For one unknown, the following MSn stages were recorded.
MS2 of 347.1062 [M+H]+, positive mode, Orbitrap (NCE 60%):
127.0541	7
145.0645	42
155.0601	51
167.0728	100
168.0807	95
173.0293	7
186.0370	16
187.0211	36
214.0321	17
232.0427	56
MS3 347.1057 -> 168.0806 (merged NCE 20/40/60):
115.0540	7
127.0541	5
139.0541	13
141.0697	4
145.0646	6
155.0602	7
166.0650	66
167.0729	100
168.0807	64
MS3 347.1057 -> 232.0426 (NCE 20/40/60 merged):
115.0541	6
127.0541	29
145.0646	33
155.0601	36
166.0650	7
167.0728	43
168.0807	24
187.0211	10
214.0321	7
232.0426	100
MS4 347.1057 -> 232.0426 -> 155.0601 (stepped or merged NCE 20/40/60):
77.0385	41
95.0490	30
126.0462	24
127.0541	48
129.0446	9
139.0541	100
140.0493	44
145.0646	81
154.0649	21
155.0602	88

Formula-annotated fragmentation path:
C17H19N2O4S+ -(C5H9NO4S)-> C12H10N+
C17H19N2O4S+ -(C5H9NO2)-> C12H10NO2S+
Formula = C17H18N2O4S
Smiles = c12c3cccc1cccc2S(=O)(=O)N3C(C)C(=O)N1CCOCC1
Name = 2-[1-methyl-2-(4-morpholinyl)-2-oxoethyl]-2H-naphtho[1,8-cd]isothiazole 1,1-dioxide
